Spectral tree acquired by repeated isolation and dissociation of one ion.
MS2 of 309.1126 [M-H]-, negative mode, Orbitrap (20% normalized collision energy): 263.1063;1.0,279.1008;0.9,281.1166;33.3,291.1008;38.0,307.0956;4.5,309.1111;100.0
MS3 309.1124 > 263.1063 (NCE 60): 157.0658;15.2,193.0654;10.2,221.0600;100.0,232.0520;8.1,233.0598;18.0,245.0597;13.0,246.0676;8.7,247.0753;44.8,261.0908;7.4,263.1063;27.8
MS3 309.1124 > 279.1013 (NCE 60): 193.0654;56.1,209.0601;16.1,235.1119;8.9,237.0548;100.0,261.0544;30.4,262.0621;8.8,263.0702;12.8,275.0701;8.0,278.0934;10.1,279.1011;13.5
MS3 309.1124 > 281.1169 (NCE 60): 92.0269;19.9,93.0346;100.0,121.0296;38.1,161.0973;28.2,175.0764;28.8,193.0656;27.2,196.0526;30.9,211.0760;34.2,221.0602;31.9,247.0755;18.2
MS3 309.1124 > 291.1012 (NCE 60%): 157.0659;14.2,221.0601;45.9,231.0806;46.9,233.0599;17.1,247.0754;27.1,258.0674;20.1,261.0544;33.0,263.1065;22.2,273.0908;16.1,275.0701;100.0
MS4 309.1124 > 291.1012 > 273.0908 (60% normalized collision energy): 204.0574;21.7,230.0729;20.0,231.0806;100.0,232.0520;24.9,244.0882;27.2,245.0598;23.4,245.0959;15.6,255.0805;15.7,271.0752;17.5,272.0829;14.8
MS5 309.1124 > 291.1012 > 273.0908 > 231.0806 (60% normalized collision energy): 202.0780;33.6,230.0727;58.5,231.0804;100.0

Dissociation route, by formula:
C19H17O4- -(CH2O2)-> C18H15O2-
C19H17O4- -(CH2O)-> C18H15O3-
C19H17O4- -(CO)-> C18H17O3-
C19H17O4- -(H2O)-> C19H15O3- -(H2O)-> C19H13O2- -(C2H2O)-> C17H11O-
Q: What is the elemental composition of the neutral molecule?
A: C19H18O4
Q: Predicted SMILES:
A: CC1Cc2ccc3c(c2C(O)C1)C(=O)c1cccc(O)c1C3O
